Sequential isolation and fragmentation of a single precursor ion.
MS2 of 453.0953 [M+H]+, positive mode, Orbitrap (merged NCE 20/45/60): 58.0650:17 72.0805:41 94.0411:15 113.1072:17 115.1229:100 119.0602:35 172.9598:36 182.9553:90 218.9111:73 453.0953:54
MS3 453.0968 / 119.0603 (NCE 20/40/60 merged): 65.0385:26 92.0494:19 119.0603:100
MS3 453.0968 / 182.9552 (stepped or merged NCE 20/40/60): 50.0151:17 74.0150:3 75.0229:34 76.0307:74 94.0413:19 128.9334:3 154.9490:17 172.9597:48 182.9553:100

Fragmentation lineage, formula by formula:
C19H26BrN4O2S+, minus C12H19BrN2O2S gives C7H7N2+
Formula	C19H25BrN4O2S
Smiles	CCN1CCN(C(CNS(=O)(=O)c2ccc(Br)cc2)c2cccnc2)CC1
